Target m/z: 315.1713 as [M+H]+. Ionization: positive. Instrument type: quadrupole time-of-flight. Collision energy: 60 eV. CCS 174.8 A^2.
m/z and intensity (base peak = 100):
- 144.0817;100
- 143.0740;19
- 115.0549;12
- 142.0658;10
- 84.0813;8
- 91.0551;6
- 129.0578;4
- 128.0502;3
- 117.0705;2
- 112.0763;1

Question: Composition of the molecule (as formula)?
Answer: C18H22N2O3
Question: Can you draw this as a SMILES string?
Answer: Cc1cccc2c(CCC(=O)N3CCC(C)(C(=O)O)C3)c[nH]c12
